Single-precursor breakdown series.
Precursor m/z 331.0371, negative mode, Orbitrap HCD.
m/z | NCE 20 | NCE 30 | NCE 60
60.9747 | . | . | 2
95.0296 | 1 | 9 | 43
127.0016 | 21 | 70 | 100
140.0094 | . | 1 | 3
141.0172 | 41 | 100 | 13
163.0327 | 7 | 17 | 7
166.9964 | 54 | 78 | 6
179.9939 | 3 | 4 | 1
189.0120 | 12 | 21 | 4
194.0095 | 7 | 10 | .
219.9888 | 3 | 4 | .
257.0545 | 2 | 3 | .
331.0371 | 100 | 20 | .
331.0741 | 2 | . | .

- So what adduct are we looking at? [M-H]-
- Fragmentation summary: 189.0120 C9H5N2OS-, 163.0327 C8H7N2S-, 141.0172 C7H6FS-, 95.0296 C6H4F-
- Molecular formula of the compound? C16H13FN2OS2
- Connectivity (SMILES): Cc1nc2cc(NC(=O)CSc3ccc(F)cc3)ccc2s1
